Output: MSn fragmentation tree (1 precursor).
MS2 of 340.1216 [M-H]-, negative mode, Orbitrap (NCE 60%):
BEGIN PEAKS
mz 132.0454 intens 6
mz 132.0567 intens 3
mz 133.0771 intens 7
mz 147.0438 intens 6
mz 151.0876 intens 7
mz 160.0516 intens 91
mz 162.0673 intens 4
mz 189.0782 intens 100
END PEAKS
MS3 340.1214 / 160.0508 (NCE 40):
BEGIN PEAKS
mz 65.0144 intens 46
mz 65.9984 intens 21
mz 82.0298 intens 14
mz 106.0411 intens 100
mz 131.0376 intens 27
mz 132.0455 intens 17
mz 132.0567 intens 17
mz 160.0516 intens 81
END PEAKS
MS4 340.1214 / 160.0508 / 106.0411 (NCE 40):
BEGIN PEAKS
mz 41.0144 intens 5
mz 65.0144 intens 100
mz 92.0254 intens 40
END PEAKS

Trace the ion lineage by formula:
C17H15FN5O2-, minus C9H9FN2O gives C8H6N3O-, minus C3H2O gives C5H4N3-
What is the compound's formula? C17H16FN5O2
Structure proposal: O=C(NCc1ccc(F)cc1)N1CCc2nc3cc[nH]n3c(=O)c2C1
